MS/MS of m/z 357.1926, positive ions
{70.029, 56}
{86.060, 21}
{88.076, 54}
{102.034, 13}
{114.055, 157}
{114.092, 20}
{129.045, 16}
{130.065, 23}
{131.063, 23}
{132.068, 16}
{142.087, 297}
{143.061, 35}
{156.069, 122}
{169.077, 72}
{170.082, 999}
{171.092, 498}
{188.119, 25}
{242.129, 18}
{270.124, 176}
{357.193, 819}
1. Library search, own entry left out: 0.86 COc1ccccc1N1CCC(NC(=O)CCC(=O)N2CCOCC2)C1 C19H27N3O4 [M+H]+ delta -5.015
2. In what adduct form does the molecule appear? [M+H]+
3. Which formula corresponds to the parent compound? C19H24N4O3
4. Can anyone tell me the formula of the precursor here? C19H25N4O3+
5. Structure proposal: O=C(CCC(=O)N1CCOCC1)NCc1nc2ccccc2n1C1CC1
6. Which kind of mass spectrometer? Bruker timsTOF Pro 2
7. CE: stepped 20/40/60 eV
8. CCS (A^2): 183.1
